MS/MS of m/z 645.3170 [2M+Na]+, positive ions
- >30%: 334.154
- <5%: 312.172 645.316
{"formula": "C18H21N3O2", "instrument": "Bruker timsTOF Pro 2", "collision_energy": "20/40/60 eV combined", "ccs": "249.6"}
